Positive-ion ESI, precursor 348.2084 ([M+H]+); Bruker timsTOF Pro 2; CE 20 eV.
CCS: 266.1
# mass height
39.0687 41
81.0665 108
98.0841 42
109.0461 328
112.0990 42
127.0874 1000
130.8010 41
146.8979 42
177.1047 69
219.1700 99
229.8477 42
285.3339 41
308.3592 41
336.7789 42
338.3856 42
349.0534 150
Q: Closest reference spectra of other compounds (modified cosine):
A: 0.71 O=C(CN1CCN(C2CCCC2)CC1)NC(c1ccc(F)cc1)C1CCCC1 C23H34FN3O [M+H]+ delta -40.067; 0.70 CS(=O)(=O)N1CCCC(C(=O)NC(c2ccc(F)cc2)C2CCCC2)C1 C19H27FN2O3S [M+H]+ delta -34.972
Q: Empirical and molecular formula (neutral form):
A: C19H26FN3O2
Q: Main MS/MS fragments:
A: 127.0874 C6H11N2O+, 109.0461 C7H6F+, 98.0841 C5H10N2+
Q: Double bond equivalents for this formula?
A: 8
Q: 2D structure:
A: Cc1cc(CN(C)C(=O)NC(CC(C)(C)C)c2ccc(F)cc2)no1
